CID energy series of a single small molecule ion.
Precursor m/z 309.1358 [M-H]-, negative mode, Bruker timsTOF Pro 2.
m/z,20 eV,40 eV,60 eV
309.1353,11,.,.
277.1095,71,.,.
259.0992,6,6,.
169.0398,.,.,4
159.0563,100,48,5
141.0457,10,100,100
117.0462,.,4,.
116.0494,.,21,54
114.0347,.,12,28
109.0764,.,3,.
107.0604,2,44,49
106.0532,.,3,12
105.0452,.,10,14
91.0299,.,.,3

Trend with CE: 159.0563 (C9H7N2O-) dominant early, 141.0457 (C9H5N2-) dominant late.
formula	C17H18N4O2
smiles	C1(c2ncc[nH]2)CC(OC)CN1C(=O)c1cccc2cc[nH]c12
